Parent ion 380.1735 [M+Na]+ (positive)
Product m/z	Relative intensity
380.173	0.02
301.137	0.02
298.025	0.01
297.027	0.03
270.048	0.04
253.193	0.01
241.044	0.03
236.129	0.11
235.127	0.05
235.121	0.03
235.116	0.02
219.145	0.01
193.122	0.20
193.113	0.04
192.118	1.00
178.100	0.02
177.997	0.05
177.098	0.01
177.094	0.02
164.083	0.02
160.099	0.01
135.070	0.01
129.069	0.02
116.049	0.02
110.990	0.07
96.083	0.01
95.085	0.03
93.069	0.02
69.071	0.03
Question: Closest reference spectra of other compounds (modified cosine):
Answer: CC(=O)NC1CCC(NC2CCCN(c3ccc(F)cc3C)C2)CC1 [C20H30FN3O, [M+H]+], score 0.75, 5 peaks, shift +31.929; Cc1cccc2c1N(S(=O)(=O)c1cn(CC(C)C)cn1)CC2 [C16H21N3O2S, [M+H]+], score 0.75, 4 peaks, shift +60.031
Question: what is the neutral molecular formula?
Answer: C20H24FN3O2
Question: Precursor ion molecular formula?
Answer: C20H24FN3NaO2+
Question: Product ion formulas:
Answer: 193.113 C11H14FN2+; 192.118 C12H15FN+; 69.071 C5H9+
Question: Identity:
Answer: N-[1-(4-fluoro-2-methylphenyl)piperidin-3-yl]-4,5,6,7-tetrahydro-1,2-benzoxazole-3-carboxamide
Question: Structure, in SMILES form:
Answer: Cc1cc(F)ccc1N1CCCC(NC(=O)c2noc3c2CCCC3)C1
Question: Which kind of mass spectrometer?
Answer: Bruker timsTOF Pro 2
Question: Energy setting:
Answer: 40 eV
Question: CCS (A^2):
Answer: 200.4
